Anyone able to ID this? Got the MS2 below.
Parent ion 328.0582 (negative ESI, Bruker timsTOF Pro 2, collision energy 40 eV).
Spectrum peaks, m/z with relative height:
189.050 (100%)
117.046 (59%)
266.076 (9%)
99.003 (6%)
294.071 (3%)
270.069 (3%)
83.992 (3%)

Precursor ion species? [M-H]-
What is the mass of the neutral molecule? 329.0657
To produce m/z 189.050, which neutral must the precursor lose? C6H5NOS
Neutral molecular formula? C16H15N3OS2
Total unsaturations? 11
Which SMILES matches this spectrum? O=C(CCc1nccs1)Nc1ccc(-c2nc(C)cs2)cc1
